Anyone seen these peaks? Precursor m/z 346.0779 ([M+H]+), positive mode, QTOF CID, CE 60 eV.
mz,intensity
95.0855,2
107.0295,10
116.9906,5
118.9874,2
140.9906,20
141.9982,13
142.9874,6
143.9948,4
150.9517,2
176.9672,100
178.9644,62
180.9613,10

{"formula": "C16H18Cl2FNO2", "groups": "carboxylic acid; tertiary amine; benzene ring; pyrrolidine; aryl fluoride; aryl chloride", "smiles": "Clc1c(F)ccc(CN2C(C(=O)O)CC3CCCCC32)c1Cl"}
